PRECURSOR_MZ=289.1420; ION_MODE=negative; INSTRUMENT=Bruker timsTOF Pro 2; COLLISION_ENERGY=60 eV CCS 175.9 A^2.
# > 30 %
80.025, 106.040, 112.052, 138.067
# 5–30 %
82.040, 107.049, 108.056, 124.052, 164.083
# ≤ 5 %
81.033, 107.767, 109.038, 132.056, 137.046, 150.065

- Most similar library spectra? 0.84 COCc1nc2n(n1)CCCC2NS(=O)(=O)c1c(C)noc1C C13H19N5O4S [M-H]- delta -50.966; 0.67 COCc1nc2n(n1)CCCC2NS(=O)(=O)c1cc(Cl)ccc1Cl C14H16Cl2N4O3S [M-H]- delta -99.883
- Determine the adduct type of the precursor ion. [M-H]-
- Possible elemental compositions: C15H21F3O2 (-0.3 ppm), C13H18N6O2 (+0.5 ppm), C10H19FN6O3 (-3.4 ppm); 23 CHNOPSFCl formulas within 10 ppm
- Molecular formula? C13H18N6O2
- Ion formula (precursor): C13H17N6O2-
- Can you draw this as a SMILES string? COCc1nc2n(n1)CCCC2Nc1nc(C2CC2)no1
